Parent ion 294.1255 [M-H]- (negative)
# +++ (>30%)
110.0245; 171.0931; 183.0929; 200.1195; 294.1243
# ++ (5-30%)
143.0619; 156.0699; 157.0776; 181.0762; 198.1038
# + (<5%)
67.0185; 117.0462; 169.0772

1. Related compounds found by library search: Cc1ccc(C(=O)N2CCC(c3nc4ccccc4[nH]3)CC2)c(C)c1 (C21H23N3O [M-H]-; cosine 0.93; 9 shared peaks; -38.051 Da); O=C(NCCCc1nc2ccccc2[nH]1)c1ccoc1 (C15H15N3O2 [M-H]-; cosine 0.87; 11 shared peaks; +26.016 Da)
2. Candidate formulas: C17H17N3O2 (+2.4 ppm), C9H21N5O4S (+4.6 ppm), C12H17F4N3O (+6.8 ppm); 23 CHNOPSFCl formulas within 10 ppm
3. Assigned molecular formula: C17H17N3O2
4. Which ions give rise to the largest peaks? 183.0929 C12H11N2-, 171.0931 C11H11N2-, 110.0245 C5H4NO2-
5. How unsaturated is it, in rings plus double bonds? 11
6. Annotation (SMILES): O=C(c1ccoc1)N1CCC(c2nc3ccccc3[nH]2)CC1
7. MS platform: Bruker timsTOF Pro 2
8. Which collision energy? 40 eV
9. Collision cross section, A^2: 174.3
